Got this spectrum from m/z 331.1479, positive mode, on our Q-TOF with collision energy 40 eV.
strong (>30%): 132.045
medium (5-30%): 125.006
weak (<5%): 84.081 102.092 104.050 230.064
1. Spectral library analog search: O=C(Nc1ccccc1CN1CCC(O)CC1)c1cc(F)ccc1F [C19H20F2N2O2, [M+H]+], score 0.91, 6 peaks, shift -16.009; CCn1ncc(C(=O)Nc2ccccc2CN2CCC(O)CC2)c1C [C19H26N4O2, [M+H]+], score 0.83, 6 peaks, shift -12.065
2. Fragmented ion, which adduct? [M+H]+
3. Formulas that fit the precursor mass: C18H22N2O2S (+1.3 ppm), C15H20F6O (-3.7 ppm), C12H24F2N2O4S (-5.6 ppm), C20H23ClO2 (+6.0 ppm); 58 CHNOPSFCl formulas within 10 ppm
4. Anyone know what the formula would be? C18H22N2O2S
5. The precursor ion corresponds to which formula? C18H23N2O2S+
6. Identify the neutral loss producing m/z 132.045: C10H17NOS
7. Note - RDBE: 9
8. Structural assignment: Cc1cscc1C(=O)Nc1ccccc1CN1CCC(O)CC1
